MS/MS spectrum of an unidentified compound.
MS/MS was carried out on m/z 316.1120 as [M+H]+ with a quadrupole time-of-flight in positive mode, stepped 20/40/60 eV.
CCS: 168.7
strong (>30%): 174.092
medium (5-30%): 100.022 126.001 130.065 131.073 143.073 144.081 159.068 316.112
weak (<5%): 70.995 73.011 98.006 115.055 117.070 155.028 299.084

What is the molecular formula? C16H17N3O2S. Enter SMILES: COc1cccc2[nH]cc(CCNC(=O)c3scnc3C)c12.
